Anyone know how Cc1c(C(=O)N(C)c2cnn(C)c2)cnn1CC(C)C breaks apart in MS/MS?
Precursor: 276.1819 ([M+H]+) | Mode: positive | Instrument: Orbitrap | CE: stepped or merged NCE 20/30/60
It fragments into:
{42.034, 9.8}[C2H4N+] {57.070, 12.0}[C4H9+] {71.060, 4.8} {83.061, 6.0}[C4H7N2+] {95.061, 2.5}[C5H7N2+] {109.040, 70.5}[C5H5N2O+] {110.071, 24.6}[C5H8N3+] {112.087, 16.4}[C5H10N3+] {138.066, 24.5}[C6H8N3O+] {165.102, 34.0}[C9H13N2O+] {220.119, 47.8}[C10H14N5O+] {276.182, 100.0}[C14H22N5O+]
